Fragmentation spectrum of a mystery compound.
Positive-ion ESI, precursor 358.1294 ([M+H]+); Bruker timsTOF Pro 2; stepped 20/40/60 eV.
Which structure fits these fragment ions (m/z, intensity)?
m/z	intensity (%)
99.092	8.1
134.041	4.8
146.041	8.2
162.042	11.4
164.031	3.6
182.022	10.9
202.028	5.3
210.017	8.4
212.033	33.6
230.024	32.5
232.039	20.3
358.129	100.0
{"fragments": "99.092 C5H11N2+", "formula": "C15H15F4N5O", "name": "1-[1-(2-fluorophenyl)-5-(trifluoromethyl)-1H-1,2,3-triazole-4-carbonyl]-1,4-diazepane", "smiles": "O=C(c1nnn(-c2ccccc2F)c1C(F)(F)F)N1CCCNCC1"}
